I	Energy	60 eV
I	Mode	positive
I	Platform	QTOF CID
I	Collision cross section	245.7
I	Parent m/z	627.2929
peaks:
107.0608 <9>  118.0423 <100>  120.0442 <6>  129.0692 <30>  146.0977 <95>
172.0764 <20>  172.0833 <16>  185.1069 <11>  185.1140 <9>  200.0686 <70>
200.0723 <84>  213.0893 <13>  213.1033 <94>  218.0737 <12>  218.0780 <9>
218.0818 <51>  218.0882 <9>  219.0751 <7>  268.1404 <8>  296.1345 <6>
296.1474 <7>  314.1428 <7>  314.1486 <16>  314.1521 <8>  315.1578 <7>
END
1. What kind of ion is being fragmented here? [2M+H]+
2. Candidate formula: C17H19N3O3
3. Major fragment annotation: 200.0723 C12H10NO2+; 146.0977 C10H12N+; 107.0608 C6H7N2+
4. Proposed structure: Cc1cc(C)n(Cc2ccc(C(=O)NC3(C(=O)O)CC3)cc2)n1
